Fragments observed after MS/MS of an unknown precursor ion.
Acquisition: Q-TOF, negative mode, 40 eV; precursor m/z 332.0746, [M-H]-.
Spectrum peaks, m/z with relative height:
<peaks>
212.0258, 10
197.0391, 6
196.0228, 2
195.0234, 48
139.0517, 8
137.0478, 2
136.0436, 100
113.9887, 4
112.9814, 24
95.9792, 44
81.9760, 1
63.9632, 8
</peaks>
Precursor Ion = C12H18N3O4S2-
Fragments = 195.0234 C8H7N2O2S-, 136.0436 C4H10NO2S-, 95.9792 C3N2S-
Formula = C12H19N3O4S2
Rdbe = 5
Groups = amide, methoxy, sulfonamide, thiazole
Smiles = COC1CC1C(=O)Nc1ncc(S(=O)(=O)NC(C)(C)C)s1
